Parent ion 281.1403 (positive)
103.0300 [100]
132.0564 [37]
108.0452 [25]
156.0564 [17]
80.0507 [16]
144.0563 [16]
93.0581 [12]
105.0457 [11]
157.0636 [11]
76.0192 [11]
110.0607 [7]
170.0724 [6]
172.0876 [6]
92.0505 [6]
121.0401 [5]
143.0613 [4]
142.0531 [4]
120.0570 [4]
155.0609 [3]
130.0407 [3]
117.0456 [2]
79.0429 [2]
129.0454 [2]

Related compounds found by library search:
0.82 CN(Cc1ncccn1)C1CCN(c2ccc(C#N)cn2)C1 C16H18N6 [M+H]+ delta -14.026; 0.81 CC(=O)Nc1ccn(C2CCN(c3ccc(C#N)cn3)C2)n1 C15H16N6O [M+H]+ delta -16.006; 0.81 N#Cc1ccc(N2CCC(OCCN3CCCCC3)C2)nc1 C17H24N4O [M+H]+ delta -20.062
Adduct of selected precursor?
[M+H]+
What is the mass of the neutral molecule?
280.1324
Formulas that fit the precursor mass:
C13H25FOS2 (-0.2 ppm), C16H16N4O (+2.2 ppm), C8H17F5N4O (+2.8 ppm), C15H21ClN2O (-4.3 ppm), C15H20O5 (+7.0 ppm); 19 CHNOPSFCl formulas within 10 ppm
Formula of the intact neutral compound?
C16H16N4O
Structure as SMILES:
c1cc(N2CCC(OCc3ccncc3)C2)ncc1C#N
What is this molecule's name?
6-{3-[(pyridin-4-yl)methoxy]pyrrolidin-1-yl}pyridine-3-carbonitrile
Which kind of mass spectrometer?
Bruker timsTOF Pro 2
CE:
60 eV
Collision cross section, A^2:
160.9
